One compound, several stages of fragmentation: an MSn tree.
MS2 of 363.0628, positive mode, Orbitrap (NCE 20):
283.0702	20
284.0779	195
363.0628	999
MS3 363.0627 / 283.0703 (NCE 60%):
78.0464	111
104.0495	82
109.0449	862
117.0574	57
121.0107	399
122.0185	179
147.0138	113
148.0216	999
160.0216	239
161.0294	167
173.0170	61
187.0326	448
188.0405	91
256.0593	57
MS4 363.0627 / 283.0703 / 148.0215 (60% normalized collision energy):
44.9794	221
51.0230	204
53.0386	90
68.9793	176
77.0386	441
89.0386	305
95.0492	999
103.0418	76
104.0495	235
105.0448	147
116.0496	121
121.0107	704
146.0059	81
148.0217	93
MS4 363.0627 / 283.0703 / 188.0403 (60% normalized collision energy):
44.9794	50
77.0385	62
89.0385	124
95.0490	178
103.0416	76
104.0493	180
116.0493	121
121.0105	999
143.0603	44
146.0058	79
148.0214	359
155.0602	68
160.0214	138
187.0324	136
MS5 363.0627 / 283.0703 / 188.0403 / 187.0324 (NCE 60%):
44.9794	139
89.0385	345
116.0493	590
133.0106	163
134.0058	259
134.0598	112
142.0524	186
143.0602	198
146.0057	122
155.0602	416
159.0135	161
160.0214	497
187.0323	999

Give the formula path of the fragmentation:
C17H16FN2O2S2+, minus CH4O2S gives C16H12FN2S+, minus C6H4F gives C10H8N2S+, minus H gives C10H7N2S+
adduct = [M+H]+
formula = C17H15FN2O2S2
smiles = CS(=O)(=O)Nc1ccc(-c2csc(Cc3ccc(F)cc3)n2)cc1
